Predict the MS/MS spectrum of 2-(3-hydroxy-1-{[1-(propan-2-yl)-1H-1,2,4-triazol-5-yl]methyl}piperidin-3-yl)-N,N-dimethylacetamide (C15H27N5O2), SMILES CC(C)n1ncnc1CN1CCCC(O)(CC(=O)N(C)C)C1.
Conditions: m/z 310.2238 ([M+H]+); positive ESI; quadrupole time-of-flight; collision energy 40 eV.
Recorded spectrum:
big peaks at m/z 181.1341 [C10H17N2O+]	136.0762 [C8H10NO+]	199.1446 [C10H19N2O2+]	112.0762 [C6H10NO+]	96.0815 [C6H10N+].
mid-size peaks at m/z 169.1342 [C9H17N2O+]	108.0815 [C7H10N+]	152.1073 [C9H14NO+].
